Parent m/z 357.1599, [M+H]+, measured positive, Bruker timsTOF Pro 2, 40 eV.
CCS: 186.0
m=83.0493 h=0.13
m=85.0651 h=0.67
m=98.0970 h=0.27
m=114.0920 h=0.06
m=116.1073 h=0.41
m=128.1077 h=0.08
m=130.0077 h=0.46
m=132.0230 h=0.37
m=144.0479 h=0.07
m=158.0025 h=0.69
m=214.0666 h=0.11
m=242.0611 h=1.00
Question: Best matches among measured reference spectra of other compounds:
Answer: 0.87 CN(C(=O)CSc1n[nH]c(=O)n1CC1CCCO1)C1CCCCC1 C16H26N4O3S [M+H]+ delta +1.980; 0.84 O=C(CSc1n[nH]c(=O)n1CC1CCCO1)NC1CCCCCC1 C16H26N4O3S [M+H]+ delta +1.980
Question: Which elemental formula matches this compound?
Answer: C15H24N4O4S
Question: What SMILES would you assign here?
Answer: C1CCC(Cn2c(SCC(=O)N3CC(C)OC(C)C3)n[nH]c2=O)O1
